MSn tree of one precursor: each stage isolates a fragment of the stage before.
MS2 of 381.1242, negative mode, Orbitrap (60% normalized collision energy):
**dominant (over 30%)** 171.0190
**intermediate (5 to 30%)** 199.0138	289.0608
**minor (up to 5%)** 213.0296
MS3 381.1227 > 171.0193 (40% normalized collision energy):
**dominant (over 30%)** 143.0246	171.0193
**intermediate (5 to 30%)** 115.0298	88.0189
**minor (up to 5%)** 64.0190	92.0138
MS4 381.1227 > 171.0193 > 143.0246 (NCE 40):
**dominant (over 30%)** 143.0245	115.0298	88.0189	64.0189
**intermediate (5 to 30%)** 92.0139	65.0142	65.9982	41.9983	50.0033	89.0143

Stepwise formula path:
C24H17N2O3- -(C15H14O)-> C9H3N2O2- -(CO)-> C8H3N2O-
1. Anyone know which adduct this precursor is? [M-H]-
2. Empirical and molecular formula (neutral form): C24H18N2O3
3. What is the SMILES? N#Cc1c[nH]c2cc(OCc3ccccc3)c(OCc3ccccc3)cc2c1=O
4. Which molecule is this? 6,7-bis(benzyloxy)-4-oxo-1,4-dihydroquinoline-3-carbonitrile
